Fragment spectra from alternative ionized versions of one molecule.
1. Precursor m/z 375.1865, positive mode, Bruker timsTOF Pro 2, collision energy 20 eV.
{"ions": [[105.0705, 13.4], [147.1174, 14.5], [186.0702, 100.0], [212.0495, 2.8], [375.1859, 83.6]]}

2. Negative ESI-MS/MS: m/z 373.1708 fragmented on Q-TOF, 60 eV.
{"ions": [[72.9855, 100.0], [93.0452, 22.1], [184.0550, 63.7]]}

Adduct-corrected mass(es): 374.1792 from 375.1865 as [M+H]+, 374.1781 from 373.1708 as [M-H]-.
Question: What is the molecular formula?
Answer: C19H26N4O2S
Question: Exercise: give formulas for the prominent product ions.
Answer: from the [M+H]+ precursor, 186.0702 C7H12N3OS+, 147.1174 C11H15+, 105.0705 C8H9+
Question: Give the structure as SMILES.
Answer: CC(C)Cc1ccccc1CNC(=O)Nc1nnc(C2CCOCC2)s1
